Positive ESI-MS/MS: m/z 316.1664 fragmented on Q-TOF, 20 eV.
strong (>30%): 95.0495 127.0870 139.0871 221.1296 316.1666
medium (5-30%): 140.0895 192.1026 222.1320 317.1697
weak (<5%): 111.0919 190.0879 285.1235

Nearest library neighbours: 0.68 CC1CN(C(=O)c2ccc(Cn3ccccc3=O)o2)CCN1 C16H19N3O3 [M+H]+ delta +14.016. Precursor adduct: [M+H]+. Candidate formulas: C8H23FN7O3P (+2.3 ppm), C17H21N3O3 (+2.6 ppm), C11H22N7O2P (+5.9 ppm), C12H21F4N3O2 (+6.8 ppm), C12H27F2N3S2 (-7.4 ppm); 33 CHNOPSFCl formulas within 10 ppm. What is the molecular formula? C17H21N3O3. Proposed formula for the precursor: C17H22N3O3+. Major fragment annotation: 285.1235 C16H17N2O3+; 221.1296 C12H17N2O2+; 192.1026 C11H14NO2+; 190.0879 C11H12NO2+; 139.0871 C7H11N2O+; 127.0870 C6H11N2O+; 111.0919 C6H11N2+; 95.0495 C6H7O+. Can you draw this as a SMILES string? C(=O)(c1ccc(Cn2ccccc2=O)o1)N1CCCC(NC)C1.
